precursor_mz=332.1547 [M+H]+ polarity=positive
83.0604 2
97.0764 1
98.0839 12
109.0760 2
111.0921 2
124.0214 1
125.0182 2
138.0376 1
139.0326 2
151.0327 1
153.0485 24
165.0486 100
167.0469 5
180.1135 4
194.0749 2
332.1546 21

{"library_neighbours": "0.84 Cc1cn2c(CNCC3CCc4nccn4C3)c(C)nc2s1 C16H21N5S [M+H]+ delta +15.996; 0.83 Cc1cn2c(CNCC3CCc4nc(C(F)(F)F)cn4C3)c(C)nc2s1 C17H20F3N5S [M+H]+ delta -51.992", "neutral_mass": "331.1467", "candidate_formulas": "C14H28Cl2FNO2 (-2.1 ppm), C16H21N5OS (+2.2 ppm), C12H27ClFN3O2S (-6.7 ppm); 42 CHNOPSFCl formulas within 10 ppm", "formula": "C16H21N5OS", "fragments": "180.1135 C9H14N3O+; 165.0486 C8H9N2S+; 153.0485 C7H9N2S+; 98.0839 C5H10N2+", "groups": "tertiary amine, piperazine, imidazole, thiazole", "smiles": "N1(Cc2c(C)nc3sc(C)cn23)CCN(Cc2ccon2)CC1", "name": "1-({2,6-dimethylimidazo[2,1-b][1,3]thiazol-5-yl}methyl)-4-[(1,2-oxazol-3-yl)methyl]piperazine", "instrument": "Bruker timsTOF Pro 2", "collision_energy": "stepped 20/40/60 eV", "ccs": "180.2"}
